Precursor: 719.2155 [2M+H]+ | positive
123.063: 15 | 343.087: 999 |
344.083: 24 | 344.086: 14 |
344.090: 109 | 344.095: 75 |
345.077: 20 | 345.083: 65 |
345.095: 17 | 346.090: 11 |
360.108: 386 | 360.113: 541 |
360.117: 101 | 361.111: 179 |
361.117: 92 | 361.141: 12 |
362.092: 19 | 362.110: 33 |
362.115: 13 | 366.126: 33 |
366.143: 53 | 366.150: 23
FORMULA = C16H17N5O3S
INSTRUMENT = Bruker timsTOF Pro 2
COLLISION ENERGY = 40 eV
CCS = 252.4
